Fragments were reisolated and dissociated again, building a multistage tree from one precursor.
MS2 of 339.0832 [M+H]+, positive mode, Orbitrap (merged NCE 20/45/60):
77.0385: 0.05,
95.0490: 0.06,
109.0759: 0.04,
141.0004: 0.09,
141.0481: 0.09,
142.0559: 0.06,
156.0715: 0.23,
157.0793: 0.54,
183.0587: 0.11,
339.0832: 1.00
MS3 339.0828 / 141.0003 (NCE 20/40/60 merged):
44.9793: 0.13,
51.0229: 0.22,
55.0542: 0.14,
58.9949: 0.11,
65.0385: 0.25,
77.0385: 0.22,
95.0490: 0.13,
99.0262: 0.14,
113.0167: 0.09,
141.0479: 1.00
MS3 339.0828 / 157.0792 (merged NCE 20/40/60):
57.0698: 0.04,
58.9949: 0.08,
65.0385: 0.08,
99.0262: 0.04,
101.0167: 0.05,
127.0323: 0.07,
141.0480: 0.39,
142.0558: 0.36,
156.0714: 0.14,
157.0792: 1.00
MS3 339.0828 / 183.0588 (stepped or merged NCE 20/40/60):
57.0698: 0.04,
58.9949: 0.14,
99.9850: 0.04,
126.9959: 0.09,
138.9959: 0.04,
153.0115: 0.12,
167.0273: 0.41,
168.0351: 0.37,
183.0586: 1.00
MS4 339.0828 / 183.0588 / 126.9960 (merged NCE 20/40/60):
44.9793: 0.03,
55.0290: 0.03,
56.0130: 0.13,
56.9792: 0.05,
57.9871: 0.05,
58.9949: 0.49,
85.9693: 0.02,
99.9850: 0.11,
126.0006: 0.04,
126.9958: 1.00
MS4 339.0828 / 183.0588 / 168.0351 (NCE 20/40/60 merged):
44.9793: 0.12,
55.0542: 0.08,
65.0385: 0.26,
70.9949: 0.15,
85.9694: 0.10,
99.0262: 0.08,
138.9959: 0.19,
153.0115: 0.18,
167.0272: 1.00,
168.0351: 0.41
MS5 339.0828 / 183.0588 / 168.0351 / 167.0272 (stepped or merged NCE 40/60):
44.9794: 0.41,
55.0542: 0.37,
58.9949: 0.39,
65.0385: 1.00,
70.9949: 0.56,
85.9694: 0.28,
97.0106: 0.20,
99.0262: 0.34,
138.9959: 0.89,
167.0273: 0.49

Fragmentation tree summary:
C15H19N2O3S2+, minus C9H14N2OS gives C6H5O2S+
C15H19N2O3S2+, minus C8H6O3S gives C7H13N2S+
C15H19N2O3S2+, minus C7H8O2S gives C8H11N2OS+, minus C4H8 gives C4H3N2OS+
C15H19N2O3S2+, minus C7H8O2S gives C8H11N2OS+, minus CH3 gives C7H8N2OS+, minus H gives C7H7N2OS+
- Give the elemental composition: C15H18N2O3S2
- Proposed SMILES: CC(C)(C)c1csc(NC(=O)CS(=O)(=O)c2ccccc2)n1
